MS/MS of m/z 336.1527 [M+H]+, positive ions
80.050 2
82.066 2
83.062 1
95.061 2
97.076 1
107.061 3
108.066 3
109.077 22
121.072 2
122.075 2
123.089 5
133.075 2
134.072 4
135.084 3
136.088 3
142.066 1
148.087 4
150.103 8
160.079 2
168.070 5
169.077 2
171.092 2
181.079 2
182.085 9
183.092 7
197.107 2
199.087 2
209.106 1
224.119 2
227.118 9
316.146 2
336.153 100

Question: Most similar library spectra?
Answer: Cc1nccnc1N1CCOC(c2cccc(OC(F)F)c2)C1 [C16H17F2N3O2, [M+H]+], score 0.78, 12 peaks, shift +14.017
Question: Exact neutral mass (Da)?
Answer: 335.1445
Question: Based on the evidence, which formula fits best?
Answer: C17H19F2N3O2
Question: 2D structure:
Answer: Cc1cnc(C)c(N2CCOC(c3cccc(OC(F)F)c3)C2)n1
Question: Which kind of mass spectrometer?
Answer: Bruker timsTOF Pro 2
Question: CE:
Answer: stepped 20/40/60 eV
Question: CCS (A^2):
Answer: 171.1
